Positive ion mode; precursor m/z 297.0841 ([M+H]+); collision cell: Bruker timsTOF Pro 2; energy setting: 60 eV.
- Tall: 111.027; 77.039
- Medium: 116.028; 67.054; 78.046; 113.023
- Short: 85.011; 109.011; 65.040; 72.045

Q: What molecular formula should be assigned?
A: C12H16N4OS2
Q: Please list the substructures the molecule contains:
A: amide; thioether; thiophene
Q: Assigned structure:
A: Cc1nnc(SCCC(N)=O)n1CCc1cccs1
Q: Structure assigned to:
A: 3-({5-methyl-4-[2-(thiophen-2-yl)ethyl]-4H-1,2,4-triazol-3-yl}sulfanyl)propanamide
